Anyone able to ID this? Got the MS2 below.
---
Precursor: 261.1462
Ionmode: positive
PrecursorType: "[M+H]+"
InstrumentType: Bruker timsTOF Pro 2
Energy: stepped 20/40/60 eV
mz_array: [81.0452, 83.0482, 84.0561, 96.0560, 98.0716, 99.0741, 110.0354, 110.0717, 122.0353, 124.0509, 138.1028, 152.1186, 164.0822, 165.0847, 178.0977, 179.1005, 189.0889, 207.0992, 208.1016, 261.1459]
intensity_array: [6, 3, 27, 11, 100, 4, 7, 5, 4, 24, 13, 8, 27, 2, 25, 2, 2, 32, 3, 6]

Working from [M+H]+: M = 261.1462 - 1.0073 = 260.1389 Da.
Formula: C12H16N6O, +1.4 ppm, RDBE 8 (one of 14 candidates at 10 ppm).
Explained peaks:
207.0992 C8H11N6O+, loss of C4H6
164.0822 C8H10N3O+, loss of C4H7N3
138.1028 C7H12N3+, loss of C5H5N3O
124.0509 C5H6N3O+, loss of C7H11N3
98.0716 C4H8N3+, loss of C8H9N3O
96.0560 C4H6N3+, loss of C8H11N3O
84.0561 C3H6N3+, loss of C9H11N3O
The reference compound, Cn1ccc(NC(=O)Nc2ccnn2CC2CC2)n1, has the formula C12H16N6O.
